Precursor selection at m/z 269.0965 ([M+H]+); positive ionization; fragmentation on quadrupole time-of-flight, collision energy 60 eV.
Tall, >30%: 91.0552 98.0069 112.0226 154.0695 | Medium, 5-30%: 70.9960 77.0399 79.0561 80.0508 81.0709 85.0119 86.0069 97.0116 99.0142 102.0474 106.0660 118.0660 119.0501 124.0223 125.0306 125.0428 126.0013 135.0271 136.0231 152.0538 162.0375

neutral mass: 268.0882
fragments: 154.0695 C8H12NS+, 112.0226 C5H6NS+, 98.0069 C4H4NS+
formula: C12H16N2O3S
smiles: CC(NC(=O)c1scnc1C1CCCC1)C(=O)O
name: (2S)-2-[(4-cyclopentyl-1,3-thiazol-5-yl)formamido]propanoic acid
